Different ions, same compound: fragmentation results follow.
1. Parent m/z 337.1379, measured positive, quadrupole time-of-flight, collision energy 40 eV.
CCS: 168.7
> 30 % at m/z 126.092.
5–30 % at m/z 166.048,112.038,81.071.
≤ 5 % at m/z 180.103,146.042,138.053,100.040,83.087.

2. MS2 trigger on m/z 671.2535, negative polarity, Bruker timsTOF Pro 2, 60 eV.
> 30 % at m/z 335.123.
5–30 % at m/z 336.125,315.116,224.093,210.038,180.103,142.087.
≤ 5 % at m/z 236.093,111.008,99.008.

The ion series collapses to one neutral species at 336.1306 from 337.1379 as [M+H]+; 336.1304 from 671.2535 as [2M-H]-.
1. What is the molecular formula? C14H19F3N2O4
2. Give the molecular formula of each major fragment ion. from the [2M-H]- precursor, 335.123 C14H18F3N2O4-, 315.116 C14H17F2N2O4-, 224.093 C11H14NO4-, 180.103 C10H14NO2-, 142.087 C7H12NO2-
3. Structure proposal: O=C(O)C1CCC(NC(=O)C2CC(=O)N(CC(F)(F)F)C2)CC1
